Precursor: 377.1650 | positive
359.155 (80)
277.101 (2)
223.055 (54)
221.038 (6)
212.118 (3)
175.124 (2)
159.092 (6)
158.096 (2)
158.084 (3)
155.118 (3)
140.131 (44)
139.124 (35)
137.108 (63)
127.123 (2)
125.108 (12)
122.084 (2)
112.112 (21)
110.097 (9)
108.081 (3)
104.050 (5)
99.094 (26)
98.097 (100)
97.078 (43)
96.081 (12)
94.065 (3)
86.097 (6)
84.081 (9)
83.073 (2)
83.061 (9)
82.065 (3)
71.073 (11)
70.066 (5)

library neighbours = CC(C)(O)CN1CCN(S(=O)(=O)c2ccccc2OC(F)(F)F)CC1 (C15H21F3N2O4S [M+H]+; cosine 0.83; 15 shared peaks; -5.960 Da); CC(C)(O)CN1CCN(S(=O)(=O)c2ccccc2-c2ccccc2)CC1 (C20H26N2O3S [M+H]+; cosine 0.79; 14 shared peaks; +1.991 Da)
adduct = [M+H]+
neutral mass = 376.1569
formula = C18H24N4O3S
precursor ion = C18H25N4O3S+
smiles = CC(C)(O)CN1CCN(S(=O)(=O)c2cnc(-c3ccccc3)nc2)CC1
instrument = Bruker timsTOF Pro 2
collision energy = 40 eV
ccs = 196.3
